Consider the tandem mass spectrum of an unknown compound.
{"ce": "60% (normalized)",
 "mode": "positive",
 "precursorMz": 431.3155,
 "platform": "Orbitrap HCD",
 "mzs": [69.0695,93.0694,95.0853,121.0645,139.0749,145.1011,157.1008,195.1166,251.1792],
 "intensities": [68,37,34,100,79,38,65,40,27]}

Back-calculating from [M+H]+, 431.3155 - 1.0073 yields a neutral mass of 430.3082 Da.
Candidate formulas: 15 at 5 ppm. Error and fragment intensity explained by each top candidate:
C27H42O4 -0.2 ppm, 86%
C20H42N6O2S -1.8 ppm, 65%
C21H43N4O3P +2.2 ppm, 65%
Result: C27H42O4 explains the most MS/MS signal at -0.2 ppm, RDBE 7.
Given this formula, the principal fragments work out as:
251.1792 C19H23+, loss of C8H20O4
195.1166 C15H15+, loss of C12H28O4
157.1008 C12H13+, loss of C15H30O4
145.1011 C11H13+, loss of C16H30O4
139.0749 C8H11O2+, loss of C19H32O2
121.0645 C8H9O+, loss of C19H34O3
95.0853 C7H11+, loss of C20H32O4
93.0694 C7H9+, loss of C20H34O4
69.0695 C5H9+, loss of C22H34O4; prenyl cation
Class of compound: Lipids and lipid-like molecules / Prenol lipids
Identified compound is (25RS)-Ruscogenin; C27H42O4; CC1CCC2(OC1)OC1CC3C4CC=C5CC(O)CC(O)C5(C)C4CCC3(C)C1C2C
